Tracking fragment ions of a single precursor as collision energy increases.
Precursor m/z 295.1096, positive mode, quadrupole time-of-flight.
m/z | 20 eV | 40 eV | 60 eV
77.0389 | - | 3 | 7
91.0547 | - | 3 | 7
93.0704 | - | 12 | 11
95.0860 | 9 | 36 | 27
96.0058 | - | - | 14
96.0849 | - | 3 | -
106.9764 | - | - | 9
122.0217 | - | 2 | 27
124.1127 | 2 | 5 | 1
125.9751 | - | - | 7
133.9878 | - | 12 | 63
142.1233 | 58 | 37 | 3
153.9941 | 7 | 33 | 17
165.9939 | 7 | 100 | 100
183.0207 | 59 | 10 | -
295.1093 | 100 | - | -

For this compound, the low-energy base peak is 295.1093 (C12H18F3N2OS+) and the high-energy base peak is 165.9939 (C5H3F3NS+).
1. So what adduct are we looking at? [M+H]+
2. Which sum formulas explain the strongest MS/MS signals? 183.0207 C5H6F3N2S+, 165.9939 C5H3F3NS+, 153.9941 C4H3F3NS+, 142.1233 C8H16NO+, 95.0860 C7H11+, 93.0704 C7H9+
3. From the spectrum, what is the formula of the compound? C12H17F3N2OS
4. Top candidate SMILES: OCC1CCCCC1NCc1nc(C(F)(F)F)cs1
